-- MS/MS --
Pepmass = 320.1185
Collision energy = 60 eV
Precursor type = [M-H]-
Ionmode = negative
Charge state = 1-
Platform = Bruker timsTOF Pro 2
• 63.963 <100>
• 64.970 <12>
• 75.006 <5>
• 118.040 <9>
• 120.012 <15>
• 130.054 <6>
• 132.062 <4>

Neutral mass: 321.1259. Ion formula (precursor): C14H18N5O2S-. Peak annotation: 120.012 C3H6NO2S-, 118.040 C6H4N3-, 64.970 HO2S-, 63.963 O2S-. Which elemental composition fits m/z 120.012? C3H6NO2S-. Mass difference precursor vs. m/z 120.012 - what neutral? C11H12N4. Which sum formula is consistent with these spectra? C14H19N5O2S. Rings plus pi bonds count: 8. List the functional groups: tertiary amine; sulfonamide; pyrrolidine; imidazole. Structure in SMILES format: O=S(=O)(NC1CC1)C1CCN(Cc2cnc3cnccn23)C1.
